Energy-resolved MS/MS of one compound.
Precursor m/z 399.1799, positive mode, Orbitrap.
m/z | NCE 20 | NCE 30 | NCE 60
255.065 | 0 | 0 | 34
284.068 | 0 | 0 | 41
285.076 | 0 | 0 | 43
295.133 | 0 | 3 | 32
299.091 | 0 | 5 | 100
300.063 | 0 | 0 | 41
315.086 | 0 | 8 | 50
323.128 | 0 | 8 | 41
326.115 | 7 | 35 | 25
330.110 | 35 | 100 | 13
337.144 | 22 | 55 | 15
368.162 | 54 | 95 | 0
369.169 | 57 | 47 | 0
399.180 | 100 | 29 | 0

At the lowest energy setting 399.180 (C23H27O6+) is the base peak; at the highest, 299.091 (C17H15O5+) is.
Note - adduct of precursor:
[M+H-H2O]+
What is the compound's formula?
C23H28O7
Class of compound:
Phenylpropanoids and polyketides / Tannins
Give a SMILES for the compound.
COc1cc2c(c(OC)c1OC)-c1c(cc3c(c1OC)OCO3)CC(C)C(C)C2O
What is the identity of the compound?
Gomisin O
